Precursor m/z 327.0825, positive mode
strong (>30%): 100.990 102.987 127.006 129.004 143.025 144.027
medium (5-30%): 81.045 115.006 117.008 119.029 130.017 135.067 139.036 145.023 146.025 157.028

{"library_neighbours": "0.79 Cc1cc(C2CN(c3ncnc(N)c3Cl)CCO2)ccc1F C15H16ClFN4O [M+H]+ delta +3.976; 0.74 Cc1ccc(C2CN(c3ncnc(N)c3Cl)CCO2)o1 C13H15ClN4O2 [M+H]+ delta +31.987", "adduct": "[M+H]+", "formula": "C14H13ClF2N4O", "precursor_ion": "C14H14ClF2N4O+", "smiles": "Nc1ncnc(N2CCOC(c3ccc(F)c(F)c3)C2)c1Cl", "instrument": "Bruker timsTOF Pro 2", "collision_energy": "60 eV", "ccs": "174.3"}
